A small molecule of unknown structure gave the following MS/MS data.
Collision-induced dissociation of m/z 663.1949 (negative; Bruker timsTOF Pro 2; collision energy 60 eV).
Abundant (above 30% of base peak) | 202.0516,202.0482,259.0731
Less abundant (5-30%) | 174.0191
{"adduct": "[2M-H]-", "neutral_mass": "332.1008", "formula": "C16H16N2O6", "groups": "carboxylic acid, amide, benzene ring", "smiles": "CN(CCC(=O)O)C(=O)c1ncoc1-c1ccc2c(c1)OCCO2"}
